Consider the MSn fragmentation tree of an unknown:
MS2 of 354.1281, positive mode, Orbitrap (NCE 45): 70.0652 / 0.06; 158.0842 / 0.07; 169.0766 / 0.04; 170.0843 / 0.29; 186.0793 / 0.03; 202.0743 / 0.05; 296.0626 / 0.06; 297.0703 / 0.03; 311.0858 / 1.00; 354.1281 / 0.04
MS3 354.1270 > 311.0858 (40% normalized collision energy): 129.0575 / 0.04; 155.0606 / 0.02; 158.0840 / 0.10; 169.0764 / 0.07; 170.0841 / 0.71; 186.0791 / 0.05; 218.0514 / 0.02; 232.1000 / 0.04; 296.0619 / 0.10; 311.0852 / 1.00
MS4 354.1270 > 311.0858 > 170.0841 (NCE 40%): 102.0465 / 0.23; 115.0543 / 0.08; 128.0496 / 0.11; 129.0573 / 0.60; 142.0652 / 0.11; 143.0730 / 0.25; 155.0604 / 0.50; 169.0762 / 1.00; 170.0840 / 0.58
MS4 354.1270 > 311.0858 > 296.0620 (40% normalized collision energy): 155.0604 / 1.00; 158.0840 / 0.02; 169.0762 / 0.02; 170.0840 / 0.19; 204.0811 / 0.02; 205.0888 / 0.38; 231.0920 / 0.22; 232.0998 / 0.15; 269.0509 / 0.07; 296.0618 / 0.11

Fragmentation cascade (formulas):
C19H20N3O2S+ -(C2H5N)-> C17H15N2O2S+ -(C6H5O2S)-> C11H10N2+
C19H20N3O2S+ -(C2H5N)-> C17H15N2O2S+ -(CH3)-> C16H12N2O2S+
Question: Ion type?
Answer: [M+H]+
Question: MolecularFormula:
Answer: C19H19N3O2S
Question: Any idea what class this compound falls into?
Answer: Organoheterocyclic compounds > Diazinanes > Piperazines
Question: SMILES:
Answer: O=S(=O)(c1ccccc1)c1cnc2c(N3CCNCC3)cccc2c1
Question: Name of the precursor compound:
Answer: Intepirdine
